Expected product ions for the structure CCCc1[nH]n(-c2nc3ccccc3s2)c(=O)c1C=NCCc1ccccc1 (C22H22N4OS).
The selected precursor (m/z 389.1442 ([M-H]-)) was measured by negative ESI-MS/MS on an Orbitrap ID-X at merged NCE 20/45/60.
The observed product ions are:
s > 30 % | 389.1439 [C22H21N4OS-], 148.0095, 297.0810 [C15H13N4OS-]
m 5–30 % | 149.0174, 285.0810 [C14H13N4OS-], 283.0656 [C14H11N4OS-], 255.0340 [C12H7N4OS-]
w ≤ 5 % | 298.0885 [C15H14N4OS-]
